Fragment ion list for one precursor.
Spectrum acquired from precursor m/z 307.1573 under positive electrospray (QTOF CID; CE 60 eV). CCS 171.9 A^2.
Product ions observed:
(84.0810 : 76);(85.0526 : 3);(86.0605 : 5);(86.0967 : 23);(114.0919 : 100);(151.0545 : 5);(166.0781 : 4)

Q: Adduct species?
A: [M+H]+
Q: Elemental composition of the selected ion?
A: C15H20FN4O2+
Q: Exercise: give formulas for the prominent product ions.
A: 166.0781 C8H9FN3+; 114.0919 C6H12NO+; 86.0967 C5H12N+; 86.0605 C4H8NO+; 84.0810 C5H10N+
Q: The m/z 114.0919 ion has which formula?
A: C6H12NO+
Q: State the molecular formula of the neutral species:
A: C15H19FN4O2
Q: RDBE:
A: 8
Q: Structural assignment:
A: CCN1CCOCC1C(=O)Nc1nc2cc(F)ccc2n1C
Q: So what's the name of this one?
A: 4-ethyl-N-(5-fluoro-1-methyl-1H-1,3-benzodiazol-2-yl)morpholine-3-carboxamide
